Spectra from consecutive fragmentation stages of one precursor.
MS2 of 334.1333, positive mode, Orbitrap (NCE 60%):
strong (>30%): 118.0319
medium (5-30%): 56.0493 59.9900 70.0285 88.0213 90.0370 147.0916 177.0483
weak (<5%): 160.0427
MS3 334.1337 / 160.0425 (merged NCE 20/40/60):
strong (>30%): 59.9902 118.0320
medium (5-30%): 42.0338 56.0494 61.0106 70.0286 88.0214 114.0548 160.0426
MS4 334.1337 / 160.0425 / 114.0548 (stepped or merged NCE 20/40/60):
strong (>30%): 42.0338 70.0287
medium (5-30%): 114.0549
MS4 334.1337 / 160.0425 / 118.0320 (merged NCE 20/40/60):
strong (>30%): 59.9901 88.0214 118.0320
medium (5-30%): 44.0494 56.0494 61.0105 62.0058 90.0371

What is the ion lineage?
C15H20N5O2S+, minus C9H10N4 gives C6H10NO2S+, minus CH2S gives C5H8NO2+
C15H20N5O2S+, minus C9H10N4 gives C6H10NO2S+, minus C2H2O gives C4H8NOS+
adduct: [M+H]+
formula: C15H19N5O2S
smiles: Cc1cccc(C)c1-n1nnnc1SCC(=O)N1CCOCC1
